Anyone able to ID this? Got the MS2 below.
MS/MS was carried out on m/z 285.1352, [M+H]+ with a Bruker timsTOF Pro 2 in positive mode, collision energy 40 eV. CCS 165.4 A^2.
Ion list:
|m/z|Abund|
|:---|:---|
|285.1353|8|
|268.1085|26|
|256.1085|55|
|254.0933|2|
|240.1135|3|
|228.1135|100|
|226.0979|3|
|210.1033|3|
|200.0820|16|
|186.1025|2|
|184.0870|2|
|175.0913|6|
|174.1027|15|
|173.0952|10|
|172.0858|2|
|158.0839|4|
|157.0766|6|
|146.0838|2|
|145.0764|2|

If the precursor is [M+H]+, then M = 285.1352 - 1.0073 = 284.1279 Da.
10 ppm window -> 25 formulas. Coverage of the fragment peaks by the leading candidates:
C7H18ClFN8O +1.1 ppm, 87%
C15H16N4O2 +2.1 ppm, 97%
C10H17ClN8 +5.1 ppm, 91%
For C15H16N4O2, m/z 240.1135 corresponds to C14H14N3O+; C10H17ClN8 offers no such fragment.
Most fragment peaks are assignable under C15H16N4O2, so it is kept (+2.1 ppm, RDBE 10).
Annotated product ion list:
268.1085 C15H14N3O2+, loss of ammonia (H3N)
256.1085 C14H14N3O2+, loss of CH3N
228.1135 C13H14N3O+, loss of C2H3NO
200.0820 C11H10N3O+, loss of C4H7NO
174.1027 C10H12N3+, loss of C5H5NO2
Explained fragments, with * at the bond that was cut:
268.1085 *CC(CC(*)=O)C(=O)Nc1cccc(-c2nccn2C)c1
256.1085 *C(=O)CC(*)C(=O)Nc1cccc(-c2nccn2C)c1
200.0820 *C(=O)Nc1cccc(-c2nccn2C)c1
174.1027 *Nc1cccc(-c2nccn2C)c1
Hence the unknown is Cn1ccnc1-c1cccc(NC(=O)C2CNC(=O)C2)c1, corresponding to C15H16N4O2.
